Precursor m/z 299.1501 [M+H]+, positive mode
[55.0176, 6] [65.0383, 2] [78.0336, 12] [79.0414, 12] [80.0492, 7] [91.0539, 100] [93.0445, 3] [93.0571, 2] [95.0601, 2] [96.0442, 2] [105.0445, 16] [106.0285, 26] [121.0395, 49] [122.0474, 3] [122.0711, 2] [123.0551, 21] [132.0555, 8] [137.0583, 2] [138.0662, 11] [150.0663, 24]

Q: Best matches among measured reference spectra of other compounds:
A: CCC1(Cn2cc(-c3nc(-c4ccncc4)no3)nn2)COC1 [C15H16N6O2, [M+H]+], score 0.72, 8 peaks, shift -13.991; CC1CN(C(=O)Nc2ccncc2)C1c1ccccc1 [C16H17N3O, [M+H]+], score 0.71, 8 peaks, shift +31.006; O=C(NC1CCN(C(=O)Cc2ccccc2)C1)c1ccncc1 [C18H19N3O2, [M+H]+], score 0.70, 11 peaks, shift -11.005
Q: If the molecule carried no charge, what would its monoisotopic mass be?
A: 298.1430
Q: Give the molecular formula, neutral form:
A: C16H18N4O2
Q: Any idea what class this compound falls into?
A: Organoheterocyclic compounds > Pyridines and derivatives > Pyridinecarboxylic acids and derivatives
Q: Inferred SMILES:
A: O=C(CCNNC(=O)c1ccncc1)NCc1ccccc1
Q: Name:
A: Nialamide
Q: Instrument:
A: Orbitrap ID-X
Q: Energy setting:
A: NCE 60%
